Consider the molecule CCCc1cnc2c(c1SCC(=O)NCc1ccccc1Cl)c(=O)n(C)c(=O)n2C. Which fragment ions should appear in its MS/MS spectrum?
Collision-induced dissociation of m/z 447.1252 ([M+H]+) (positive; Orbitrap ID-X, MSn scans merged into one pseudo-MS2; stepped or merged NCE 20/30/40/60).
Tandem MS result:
- Tall, over 30%: 278.0959, 248.0488, 264.0800
- Medium, 5 to 30%: 306.0908, 263.0723, 125.0150, 191.0272, 204.0590, 152.0163
- Short, up to 5%: 163.0323, 220.0904, 250.1185, 447.1250, 236.0489, 250.0645, 89.0384
